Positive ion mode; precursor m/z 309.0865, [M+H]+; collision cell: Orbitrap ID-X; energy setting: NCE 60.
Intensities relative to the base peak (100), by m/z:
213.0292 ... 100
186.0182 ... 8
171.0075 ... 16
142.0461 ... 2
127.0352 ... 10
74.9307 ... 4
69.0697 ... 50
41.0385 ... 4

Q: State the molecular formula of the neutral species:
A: C15H14F2N2OS
Q: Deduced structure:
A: O=C(Nc1nc(-c2ccc(F)cc2F)cs1)C1CCCC1
